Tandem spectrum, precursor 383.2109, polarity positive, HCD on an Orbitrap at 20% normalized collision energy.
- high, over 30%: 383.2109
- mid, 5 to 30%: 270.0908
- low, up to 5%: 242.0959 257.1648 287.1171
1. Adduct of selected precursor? [M+H]+
2. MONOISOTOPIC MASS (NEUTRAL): 382.2039
3. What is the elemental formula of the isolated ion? C18H31N4O3S+
4. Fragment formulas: 270.0908 C11H16N3O3S+
5. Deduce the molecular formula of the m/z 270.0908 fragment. C11H16N3O3S+
6. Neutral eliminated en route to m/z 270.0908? C7H15N
7. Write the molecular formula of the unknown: C18H30N4O3S
8. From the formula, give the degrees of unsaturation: 6
9. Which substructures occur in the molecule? amide, sulfonamide, piperidine, imidazole
10. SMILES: CCn1cnc(S(=O)(=O)N2CCC(C(=O)NC3CCCCCC3)CC2)c1
